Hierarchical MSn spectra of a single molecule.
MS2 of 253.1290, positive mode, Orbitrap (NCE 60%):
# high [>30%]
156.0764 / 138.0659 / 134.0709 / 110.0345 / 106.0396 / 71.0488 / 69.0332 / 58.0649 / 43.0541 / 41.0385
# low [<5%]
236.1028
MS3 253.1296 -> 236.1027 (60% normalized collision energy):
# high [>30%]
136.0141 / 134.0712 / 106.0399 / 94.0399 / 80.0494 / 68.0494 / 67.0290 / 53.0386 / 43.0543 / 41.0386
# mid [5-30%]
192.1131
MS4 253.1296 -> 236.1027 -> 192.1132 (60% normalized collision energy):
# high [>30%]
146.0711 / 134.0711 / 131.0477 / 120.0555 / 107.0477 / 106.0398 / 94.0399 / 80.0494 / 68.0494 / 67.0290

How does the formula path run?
C11H17N4O3+ -(H3N)-> C11H14N3O3+ -(CO2)-> C10H14N3O+
Adduct: [M+H]+
Formula: C11H16N4O3
Smiles: CCn1cc(NC(=O)C2CCOC2)c(C(N)=O)n1
